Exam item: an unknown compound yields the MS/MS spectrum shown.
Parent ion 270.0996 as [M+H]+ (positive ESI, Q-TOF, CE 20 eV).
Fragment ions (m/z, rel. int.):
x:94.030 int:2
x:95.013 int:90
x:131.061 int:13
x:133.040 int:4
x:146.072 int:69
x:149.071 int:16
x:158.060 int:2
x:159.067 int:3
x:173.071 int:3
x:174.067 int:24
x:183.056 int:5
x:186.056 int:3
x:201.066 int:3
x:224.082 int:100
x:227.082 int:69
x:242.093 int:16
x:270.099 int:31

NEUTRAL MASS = 269.0913
PRECURSOR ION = C13H12N5O2+
FORMULA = C13H11N5O2
RDBE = 11
SMILES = Cc1nnnn1-c1cccc(NC(=O)c2ccco2)c1
